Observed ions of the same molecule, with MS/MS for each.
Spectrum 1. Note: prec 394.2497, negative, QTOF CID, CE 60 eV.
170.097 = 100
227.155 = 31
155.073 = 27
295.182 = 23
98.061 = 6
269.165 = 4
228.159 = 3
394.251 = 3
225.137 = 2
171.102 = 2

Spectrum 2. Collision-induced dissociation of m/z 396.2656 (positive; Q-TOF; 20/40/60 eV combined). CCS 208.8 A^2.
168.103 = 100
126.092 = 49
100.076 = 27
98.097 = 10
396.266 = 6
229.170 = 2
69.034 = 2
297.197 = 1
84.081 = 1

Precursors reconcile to 395.2570 from 394.2497 as [M-H]-; 395.2583 from 396.2656 as [M+H]+.
Give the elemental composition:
C24H33N3O2
Interpreted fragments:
from the [M+H]+ precursor, 168.103 C9H14NO2+, 126.092 C7H12NO+, 100.076 C5H10NO+, 98.097 C6H12N+
Putative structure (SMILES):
CCc1cccc2c(C3CCN(C(=O)CC(C)N4CCCCC4=O)CC3)c[nH]c12
